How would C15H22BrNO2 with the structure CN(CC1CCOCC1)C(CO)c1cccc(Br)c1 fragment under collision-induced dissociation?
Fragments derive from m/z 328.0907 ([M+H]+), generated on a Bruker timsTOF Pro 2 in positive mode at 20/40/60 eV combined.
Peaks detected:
#;m/e;Int.;ion
1;328.0915;44;C15H23BrNO2+
2;198.9761;12;C8H8BrO+
3;130.1231;40;C7H16NO+
4;120.0574;100;C8H8O+
5;119.0495;7;C8H7O+
6;99.0808;48;C6H11O+
7;91.0545;71;C7H7+
